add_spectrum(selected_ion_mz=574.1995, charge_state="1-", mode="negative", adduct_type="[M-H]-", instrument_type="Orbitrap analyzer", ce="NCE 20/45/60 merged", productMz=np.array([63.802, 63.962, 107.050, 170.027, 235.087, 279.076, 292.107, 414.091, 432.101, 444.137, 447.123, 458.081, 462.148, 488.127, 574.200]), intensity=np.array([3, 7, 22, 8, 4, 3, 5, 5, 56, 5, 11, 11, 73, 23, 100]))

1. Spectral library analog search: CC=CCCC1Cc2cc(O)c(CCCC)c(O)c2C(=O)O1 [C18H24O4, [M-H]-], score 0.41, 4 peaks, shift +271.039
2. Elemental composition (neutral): C31H33N3O6S
3. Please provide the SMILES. c1c(C(=O)NS(=O)(=O)c2ccccc2C)ccc(Cc2cn(C)c3ccc(NC(=O)OC4CCCC4)cc23)c1OC
4. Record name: zafirlukast
